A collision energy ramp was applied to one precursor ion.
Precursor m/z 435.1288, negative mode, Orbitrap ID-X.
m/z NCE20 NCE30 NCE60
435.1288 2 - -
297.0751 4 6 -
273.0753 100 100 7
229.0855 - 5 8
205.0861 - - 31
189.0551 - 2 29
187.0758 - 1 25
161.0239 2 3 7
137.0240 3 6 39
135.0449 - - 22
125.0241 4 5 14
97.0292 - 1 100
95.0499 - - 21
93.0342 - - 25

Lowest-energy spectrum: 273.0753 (C15H13O5-) on top. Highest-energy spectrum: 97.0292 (C5H5O2-) on top.
ADDUCT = [M-H]-
FRAGMENTS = 273.0753 C15H13O5-; 189.0551 C11H9O3-; 187.0758 C12H11O2-; 137.0240 C7H5O3-; 135.0449 C8H7O2-; 125.0241 C6H5O3-; 97.0292 C5H5O2-; 95.0499 C6H7O-
FORMULA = C21H24O10
CLASS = Flavonoid glycosides
NP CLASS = Shikimates and Phenylpropanoids / Flavonoids / Flavan-3-ols
SMILES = OCC1OC(Oc2cc(O)c3c(c2)OC(c2ccc(O)cc2)C(O)C3)C(O)C(O)C1O
REPORTED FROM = Wisteria floribunda
